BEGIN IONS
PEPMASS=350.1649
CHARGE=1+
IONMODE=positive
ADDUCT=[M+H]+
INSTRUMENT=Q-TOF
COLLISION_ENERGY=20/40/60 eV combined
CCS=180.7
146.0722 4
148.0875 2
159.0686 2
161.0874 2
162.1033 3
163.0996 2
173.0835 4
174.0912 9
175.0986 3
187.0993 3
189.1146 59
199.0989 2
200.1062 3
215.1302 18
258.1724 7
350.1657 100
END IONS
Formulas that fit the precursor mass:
C16H23N5O2S (+1.1 ppm), C11H23F4N5OS (+4.8 ppm), C9H26ClFN7O2P (+5.2 ppm), C13H19N9O3 (-9.9 ppm); 53 CHNOPSFCl formulas within 10 ppm
Molecular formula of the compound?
C16H23N5O2S
Output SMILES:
CCc1c[nH]c2ncnc(N3CCN(C4CCS(=O)(=O)C4)CC3)c12
What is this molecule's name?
3-(4-{5-ethyl-7H-pyrrolo[2,3-d]pyrimidin-4-yl}piperazin-1-yl)-1lambda6-thiolane-1,1-dione
